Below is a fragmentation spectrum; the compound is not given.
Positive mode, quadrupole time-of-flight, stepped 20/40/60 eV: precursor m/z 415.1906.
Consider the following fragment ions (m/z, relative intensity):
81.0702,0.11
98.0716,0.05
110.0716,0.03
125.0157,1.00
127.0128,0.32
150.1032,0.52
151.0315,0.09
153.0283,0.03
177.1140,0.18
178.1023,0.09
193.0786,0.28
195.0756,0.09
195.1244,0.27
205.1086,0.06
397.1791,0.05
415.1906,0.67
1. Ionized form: [M+H]+
2. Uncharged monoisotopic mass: 414.1823
3. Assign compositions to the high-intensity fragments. 195.1244 C9H15N4O+; 193.0786 C12H14Cl+; 177.1140 C9H13N4+; 150.1032 C8H12N3+; 125.0157 C7H6Cl+
4. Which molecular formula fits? C22H27ClN4O2
5. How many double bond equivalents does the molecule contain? 11
6. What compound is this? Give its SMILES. C(=O)(NC1CCCN(c2ccn(C)n2)C1=O)C1(c2cccc(Cl)c2)CCCCC1
